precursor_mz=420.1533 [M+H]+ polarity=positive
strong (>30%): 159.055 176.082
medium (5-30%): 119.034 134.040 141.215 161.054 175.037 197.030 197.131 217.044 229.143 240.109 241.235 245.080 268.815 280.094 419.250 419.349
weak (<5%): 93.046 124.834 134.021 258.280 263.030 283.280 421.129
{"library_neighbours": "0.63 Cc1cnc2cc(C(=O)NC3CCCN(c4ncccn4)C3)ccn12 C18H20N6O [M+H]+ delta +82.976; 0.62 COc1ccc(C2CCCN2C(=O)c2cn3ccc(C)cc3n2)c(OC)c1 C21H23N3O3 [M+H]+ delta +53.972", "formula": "C21H20F3N3O3", "smiles": "Cc1nc(C(=O)NC2(c3cccc(OC(F)(F)F)c3)CCOCC2)c2ccccn12", "instrument": "Bruker timsTOF Pro 2", "collision_energy": "20/40/60 eV combined", "ccs": "272.9"}
